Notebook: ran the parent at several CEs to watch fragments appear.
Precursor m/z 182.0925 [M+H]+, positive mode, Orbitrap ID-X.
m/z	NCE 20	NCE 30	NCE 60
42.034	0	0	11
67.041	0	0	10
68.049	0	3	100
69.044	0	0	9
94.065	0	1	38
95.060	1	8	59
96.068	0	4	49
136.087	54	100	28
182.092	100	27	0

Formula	C8H11N3O2
Smiles	Cn1nc(C2CC2)nc1CC(=O)O
